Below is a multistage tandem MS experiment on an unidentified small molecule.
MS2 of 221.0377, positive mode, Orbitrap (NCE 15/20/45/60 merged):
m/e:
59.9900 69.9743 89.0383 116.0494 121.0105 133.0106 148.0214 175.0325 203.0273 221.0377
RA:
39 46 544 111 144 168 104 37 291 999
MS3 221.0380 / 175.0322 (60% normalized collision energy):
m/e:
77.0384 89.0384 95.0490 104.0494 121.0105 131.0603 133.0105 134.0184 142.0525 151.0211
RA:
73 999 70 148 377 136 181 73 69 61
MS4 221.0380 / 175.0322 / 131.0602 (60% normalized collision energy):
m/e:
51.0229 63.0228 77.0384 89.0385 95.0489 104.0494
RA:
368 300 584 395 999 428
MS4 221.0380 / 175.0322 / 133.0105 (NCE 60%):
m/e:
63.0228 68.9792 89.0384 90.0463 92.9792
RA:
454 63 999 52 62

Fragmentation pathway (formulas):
C10H9N2O2S+, minus CH2O2 gives C9H7N2S+, minus CS gives C8H7N2+
C10H9N2O2S+, minus CH2O2 gives C9H7N2S+, minus CH2N2 gives C8H5S+
{"adduct": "[M+H]+", "formula": "C10H8N2O2S", "smiles": "Nc1nc(C(=O)O)c(-c2ccccc2)s1"}
